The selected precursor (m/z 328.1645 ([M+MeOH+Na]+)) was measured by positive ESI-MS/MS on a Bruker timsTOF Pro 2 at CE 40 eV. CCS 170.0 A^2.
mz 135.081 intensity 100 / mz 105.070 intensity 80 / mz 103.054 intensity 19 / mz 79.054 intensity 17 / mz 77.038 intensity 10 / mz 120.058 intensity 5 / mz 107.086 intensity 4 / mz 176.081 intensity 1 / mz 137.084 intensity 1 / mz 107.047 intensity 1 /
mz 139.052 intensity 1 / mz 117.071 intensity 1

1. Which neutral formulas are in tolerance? C8H19N9S (+2.4 ppm), C15H19N3O2 (+4.9 ppm), C12H23N3O2S (-7.4 ppm), C10H20ClN7 (+8.0 ppm), C10H19F4N3O (+9.7 ppm); 15 CHNOPSFCl formulas within 10 ppm
2. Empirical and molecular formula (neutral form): C15H19N3O2
3. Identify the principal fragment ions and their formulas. 135.081 C9H11O+, 105.070 C8H9+, 103.054 C8H7+
4. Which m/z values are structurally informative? 77.038 = phenyl
5. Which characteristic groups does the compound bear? amide; primary amine; benzene ring
6. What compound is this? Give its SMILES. c1(C(N)CC(=O)N(C)c2c(C)noc2C)ccccc1
7. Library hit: 3-amino-N-(3,5-dimethyl-1,2-oxazol-4-yl)-N-methyl-3-phenylpropanamide
